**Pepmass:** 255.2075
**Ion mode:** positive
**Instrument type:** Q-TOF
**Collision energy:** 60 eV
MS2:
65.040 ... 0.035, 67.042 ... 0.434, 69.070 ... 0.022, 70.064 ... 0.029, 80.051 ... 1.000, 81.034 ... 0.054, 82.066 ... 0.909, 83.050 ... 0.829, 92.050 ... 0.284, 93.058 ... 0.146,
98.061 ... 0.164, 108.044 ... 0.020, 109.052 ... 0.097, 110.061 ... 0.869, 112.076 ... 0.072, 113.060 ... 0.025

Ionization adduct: [M+H]+. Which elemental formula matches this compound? C14H26N2O2. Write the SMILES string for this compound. CC1(C)C(NC(=O)C2(COC)CCNC2)C1(C)C.
